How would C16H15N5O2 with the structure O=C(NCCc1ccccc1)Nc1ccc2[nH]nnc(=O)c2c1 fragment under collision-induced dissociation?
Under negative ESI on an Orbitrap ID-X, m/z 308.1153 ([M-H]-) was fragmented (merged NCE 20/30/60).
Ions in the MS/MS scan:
<pre>
m/z 104.0374 (2)
m/z 105.0451 (10)
m/z 132.0321 (23)
m/z 133.0399 (4)
m/z 161.0459 (100) "C7H5N4O-"
m/z 308.1139 (8) "C16H14N5O2-"
</pre>
